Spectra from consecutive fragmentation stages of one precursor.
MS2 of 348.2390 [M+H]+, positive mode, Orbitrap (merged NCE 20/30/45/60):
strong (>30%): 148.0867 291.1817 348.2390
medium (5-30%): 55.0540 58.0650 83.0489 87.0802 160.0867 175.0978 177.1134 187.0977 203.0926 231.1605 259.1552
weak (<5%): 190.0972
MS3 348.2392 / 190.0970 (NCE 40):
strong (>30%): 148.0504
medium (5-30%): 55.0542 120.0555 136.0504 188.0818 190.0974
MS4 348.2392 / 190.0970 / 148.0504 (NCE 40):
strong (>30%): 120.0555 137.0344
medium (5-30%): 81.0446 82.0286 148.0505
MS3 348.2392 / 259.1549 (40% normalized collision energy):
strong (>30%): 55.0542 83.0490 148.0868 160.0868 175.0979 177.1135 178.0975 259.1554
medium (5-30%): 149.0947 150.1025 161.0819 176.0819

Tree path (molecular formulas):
C18H30N5O2+, minus C8H18N2O gives C10H12N3O+, minus C3H6 gives C7H6N3O+
C18H30N5O2+, minus C4H11NO gives C14H19N4O+
FORMULA	C18H29N5O2
SMILES	CCC(C)(OC)C(=O)N1CCc2nc(N3CCN(C)CC3)ncc2C1
